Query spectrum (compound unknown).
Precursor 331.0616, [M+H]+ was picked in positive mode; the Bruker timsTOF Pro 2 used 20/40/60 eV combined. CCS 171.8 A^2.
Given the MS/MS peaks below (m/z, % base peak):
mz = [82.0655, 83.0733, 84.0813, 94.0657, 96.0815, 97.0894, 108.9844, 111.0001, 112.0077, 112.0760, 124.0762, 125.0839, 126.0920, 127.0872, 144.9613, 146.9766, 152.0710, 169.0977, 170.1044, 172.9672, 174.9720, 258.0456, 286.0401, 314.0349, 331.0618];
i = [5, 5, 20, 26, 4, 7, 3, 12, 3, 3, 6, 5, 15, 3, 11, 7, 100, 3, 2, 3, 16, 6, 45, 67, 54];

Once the [M+H]+ adduct is accounted for, M = 331.0616 - 1.0073 = 330.0543 Da.
With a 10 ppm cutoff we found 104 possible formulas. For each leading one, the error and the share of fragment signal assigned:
C9H13ClF2N4O5 +0.2 ppm, 99%
C8H13F2N4O6P +0.7 ppm, 99%
C14H16Cl2N2O3 +1.6 ppm, 99%
C13H16ClN2O4P +2.1 ppm, 99%
Tie-break: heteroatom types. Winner C14H16Cl2N2O3 (+1.6 ppm, RDBE 7); runner-up C9H13ClF2N4O5 needs more element kinds.
Reading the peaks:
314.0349 C14H14Cl2NO3+, loss of ammonia (H3N)
286.0401 C13H14Cl2NO2+, loss of formamide (or NH3 + CO) (CH3NO)
174.9720 C7H5Cl2O+, loss of C7H12N2O2
152.0710 C8H10NO2+, loss of C6H7Cl2NO
126.0920 C7H12NO+, loss of C7H5Cl2NO2
94.0657 C6H8N+, loss of C8H9Cl2NO3
84.0813 C5H10N+, loss of C9H7Cl2NO3; tetrahydropyridinium (piperidine type)
Fragments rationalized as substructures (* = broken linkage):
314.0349 *C(=O)C1CCCN(C(=O)COc2ccc(Cl)cc2Cl)C1
286.0401 *C1CCCN(C(=O)COc2ccc(Cl)cc2Cl)C1
174.9720 *COc1ccc(Cl)cc1Cl
152.0710 *CC(=O)N1CCCC(C(*)=O)C1
Everything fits NC(=O)C1CCCN(C(=O)COc2ccc(Cl)cc2Cl)C1, a C14H16Cl2N2O3 molecule.
